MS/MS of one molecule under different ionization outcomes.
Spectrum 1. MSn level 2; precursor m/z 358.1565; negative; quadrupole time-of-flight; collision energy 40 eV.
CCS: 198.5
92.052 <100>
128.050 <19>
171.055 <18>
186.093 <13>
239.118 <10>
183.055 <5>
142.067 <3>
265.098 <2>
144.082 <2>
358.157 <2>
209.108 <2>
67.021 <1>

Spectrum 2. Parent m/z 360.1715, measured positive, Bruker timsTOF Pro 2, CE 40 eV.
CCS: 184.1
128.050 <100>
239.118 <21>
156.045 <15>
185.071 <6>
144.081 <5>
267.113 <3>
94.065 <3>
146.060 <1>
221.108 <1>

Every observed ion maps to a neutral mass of 359.1638 from 358.1565 as [M-H]-; 359.1642 from 360.1715 as [M+H]+.
Q: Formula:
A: C22H21N3O2
Q: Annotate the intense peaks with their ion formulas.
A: from the [M-H]- precursor, 239.118 C15H15N2O-; 186.093 C12H12NO-; 171.055 C10H7N2O-; 128.050 C9H6N-; 92.052 C6H6N-
Q: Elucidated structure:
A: O=C(Nc1ccccc1)C1CCN(C(=O)c2ccc3ccccc3n2)CC1
Q: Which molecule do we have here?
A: N-phenyl-1-(quinoline-2-carbonyl)piperidine-4-carboxamide
